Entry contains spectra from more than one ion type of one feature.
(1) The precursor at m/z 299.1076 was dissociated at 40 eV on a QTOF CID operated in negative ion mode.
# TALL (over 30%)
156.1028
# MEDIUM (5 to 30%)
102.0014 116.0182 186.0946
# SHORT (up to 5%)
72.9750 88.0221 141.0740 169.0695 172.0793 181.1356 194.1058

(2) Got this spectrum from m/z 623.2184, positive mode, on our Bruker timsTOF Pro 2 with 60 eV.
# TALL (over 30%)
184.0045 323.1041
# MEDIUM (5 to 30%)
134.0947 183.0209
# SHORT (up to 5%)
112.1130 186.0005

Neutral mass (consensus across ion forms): 300.1149 from 299.1076 as [M-H]-; 300.1146 from 623.2184 as [2M+Na]+
Q: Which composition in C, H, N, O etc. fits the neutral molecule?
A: C13H20N2O4S
Q: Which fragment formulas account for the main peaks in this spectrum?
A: from the [2M+Na]+ precursor, 134.0947 C7H13NNa+
Q: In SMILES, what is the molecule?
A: CC1CCC(NC(=O)CN2CSCC2=O)(C(=O)O)CC1
